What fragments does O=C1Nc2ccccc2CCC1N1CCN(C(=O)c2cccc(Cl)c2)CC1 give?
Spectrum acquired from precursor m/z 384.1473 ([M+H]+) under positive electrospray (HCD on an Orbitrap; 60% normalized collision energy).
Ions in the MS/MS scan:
**High (above 30% of base peak)** 106.0651 [C7H8N+], 132.0809 [C9H10N+], 138.9947 [C7H4ClO+]
**Mid (5-30%)** 84.0682 [C4H8N2+], 129.0103, 182.0370 [C9H9ClNO+]
**Low (below 5%)** 117.0574 [C8H7N+], 208.0528 [C11H11ClNO+]
